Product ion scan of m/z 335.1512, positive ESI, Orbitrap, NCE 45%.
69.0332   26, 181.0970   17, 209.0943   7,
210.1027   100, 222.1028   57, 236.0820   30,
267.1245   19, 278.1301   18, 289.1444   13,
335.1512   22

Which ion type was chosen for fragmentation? [M+H]+
Which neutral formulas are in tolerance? C16H27FO2S2 (+0.8 ppm), C9H19FN10OS (-2.6 ppm), C19H18N4O2 (+2.8 ppm), C11H22F4N4OS (-3.4 ppm), C13H25F3O4S (+4.1 ppm); 29 CHNOPSFCl formulas within 5 ppm
Deduce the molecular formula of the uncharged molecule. C19H18N4O2
Please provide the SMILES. O=C(CNC(=O)C1CC1)Nc1ccc(-n2cnc3ccccc32)cc1
